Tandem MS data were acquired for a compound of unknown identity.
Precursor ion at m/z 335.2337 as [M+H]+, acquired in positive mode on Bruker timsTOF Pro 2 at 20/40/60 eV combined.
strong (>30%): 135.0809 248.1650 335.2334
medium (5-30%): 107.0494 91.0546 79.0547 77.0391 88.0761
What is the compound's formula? C19H30N2O3
Molecular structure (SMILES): CCOc1cccc(CNC(=O)CCC(C)(C)N2CCOCC2)c1
Chemical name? N-[(3-ethoxyphenyl)methyl]-4-methyl-4-(morpholin-4-yl)pentanamide
